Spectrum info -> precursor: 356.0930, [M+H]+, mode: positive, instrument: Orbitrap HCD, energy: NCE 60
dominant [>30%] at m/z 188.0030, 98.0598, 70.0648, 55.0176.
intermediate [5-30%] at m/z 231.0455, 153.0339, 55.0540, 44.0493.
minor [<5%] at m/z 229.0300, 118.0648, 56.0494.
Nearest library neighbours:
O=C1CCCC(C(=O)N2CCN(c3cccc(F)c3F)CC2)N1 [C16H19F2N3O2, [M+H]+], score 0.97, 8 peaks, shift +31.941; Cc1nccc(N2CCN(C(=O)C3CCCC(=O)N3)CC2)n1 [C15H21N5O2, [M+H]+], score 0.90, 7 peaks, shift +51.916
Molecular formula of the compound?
C16H19Cl2N3O2
Which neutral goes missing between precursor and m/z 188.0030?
C8H12N2O2
Rings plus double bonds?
8
Canonical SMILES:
C1(C(=O)N2CCN(c3c(Cl)cccc3Cl)CC2)CCCC(=O)N1
Chemical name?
(6R)-6-[4-(2,6-dichlorophenyl)piperazine-1-carbonyl]piperidin-2-one
